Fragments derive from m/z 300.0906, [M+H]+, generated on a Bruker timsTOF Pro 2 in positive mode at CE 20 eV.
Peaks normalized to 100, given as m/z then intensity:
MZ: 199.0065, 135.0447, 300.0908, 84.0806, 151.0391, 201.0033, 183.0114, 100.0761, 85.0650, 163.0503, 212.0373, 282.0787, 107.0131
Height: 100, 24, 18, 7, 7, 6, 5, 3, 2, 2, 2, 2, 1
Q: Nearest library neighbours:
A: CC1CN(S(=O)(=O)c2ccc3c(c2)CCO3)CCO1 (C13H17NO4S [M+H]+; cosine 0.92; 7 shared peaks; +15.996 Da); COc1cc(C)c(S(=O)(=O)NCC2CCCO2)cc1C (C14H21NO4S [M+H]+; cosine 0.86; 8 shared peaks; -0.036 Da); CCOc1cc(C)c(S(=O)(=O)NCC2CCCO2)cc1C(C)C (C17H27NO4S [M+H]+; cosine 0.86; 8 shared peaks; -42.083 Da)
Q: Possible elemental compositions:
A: C10H18FNO6S (-1.9 ppm), C13H17NO5S (+1.9 ppm), C9H8F3N9 (-7.2 ppm), C9H11ClFN9 (+7.8 ppm), C19H10FN3 (-8.5 ppm); 37 CHNOPSFCl formulas within 10 ppm
Q: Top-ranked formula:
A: C13H17NO5S
Q: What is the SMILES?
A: O=S(=O)(NCC1CCOC1)c1ccc2c(c1)OCCO2
Q: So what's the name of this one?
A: N-[(oxolan-3-yl)methyl]-2,3-dihydro-1,4-benzodioxine-6-sulfonamide
